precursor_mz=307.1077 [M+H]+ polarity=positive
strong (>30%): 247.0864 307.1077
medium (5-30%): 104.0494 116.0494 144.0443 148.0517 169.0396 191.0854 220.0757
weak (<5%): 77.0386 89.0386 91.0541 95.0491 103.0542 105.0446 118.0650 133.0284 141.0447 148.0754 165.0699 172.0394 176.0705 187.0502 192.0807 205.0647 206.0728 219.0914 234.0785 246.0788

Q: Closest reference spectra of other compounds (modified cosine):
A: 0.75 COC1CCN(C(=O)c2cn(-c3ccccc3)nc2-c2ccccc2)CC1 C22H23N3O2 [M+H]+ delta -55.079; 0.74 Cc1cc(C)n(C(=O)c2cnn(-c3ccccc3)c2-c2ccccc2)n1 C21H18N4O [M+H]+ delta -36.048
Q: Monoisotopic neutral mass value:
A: 306.1004
Q: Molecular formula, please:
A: C18H14N2O3
Q: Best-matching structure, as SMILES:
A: COC(=O)Cn1nc(-c2ccccc2)c2oc3ccccc3c21
Q: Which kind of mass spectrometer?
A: Orbitrap ID-X
Q: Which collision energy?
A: merged NCE 20/45/60
